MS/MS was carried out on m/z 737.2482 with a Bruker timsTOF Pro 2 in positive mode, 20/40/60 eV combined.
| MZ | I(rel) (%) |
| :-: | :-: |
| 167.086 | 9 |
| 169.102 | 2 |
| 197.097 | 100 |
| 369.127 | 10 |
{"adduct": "[2M+H]+", "formula": "C20H20N2O3S", "fragments": "197.097 C14H13O+; 167.086 C13H11+", "rdbe": "12", "smiles": "c1cccc(-c2ccc(OC)c(CNc3ccc(S(N)(=O)=O)cc3)c2)c1"}
